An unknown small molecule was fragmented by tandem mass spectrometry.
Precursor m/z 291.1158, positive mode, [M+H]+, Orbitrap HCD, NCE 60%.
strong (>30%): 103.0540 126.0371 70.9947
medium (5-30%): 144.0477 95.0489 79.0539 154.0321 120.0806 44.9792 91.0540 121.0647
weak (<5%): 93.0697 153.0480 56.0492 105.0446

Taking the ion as [M+H]+, the neutral mass is 291.1158 - 1.0073 = 290.1085 Da.
Candidates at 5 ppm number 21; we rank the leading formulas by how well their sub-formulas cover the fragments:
C15H18N2O2S -1.3 ppm, 100%
C8H15FN8OS +4.0 ppm, 100%
C10H19ClN6S +1.7 ppm, 91%
Tie-break: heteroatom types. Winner C15H18N2O2S (-1.3 ppm, RDBE 8); runner-up C8H15FN8OS needs more element kinds.
Fragment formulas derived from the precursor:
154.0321 C7H8NOS+, loss of C8H11NO
126.0371 C6H8NS+, loss of C9H11NO2
121.0647 C8H9O+, loss of C7H10N2OS
120.0806 C8H10N+, loss of C7H9NO2S
103.0540 C8H7+, loss of C7H12N2O2S
91.0540 C7H7+, loss of C8H12N2O2S; benzyl/tropylium
79.0539 C6H7+, loss of C9H12N2O2S
Q: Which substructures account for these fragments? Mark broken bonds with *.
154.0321 *C(=O)Cc1csc(CC)n1
126.0371 *Cc1csc(CC)n1
121.0647 *C(CO)c1ccccc1
120.0806 *CC(N*)c1ccccc1
Answer: C15H18N2O2S, CCc1nc(CC(=O)NC(CO)c2ccccc2)cs1
Configuration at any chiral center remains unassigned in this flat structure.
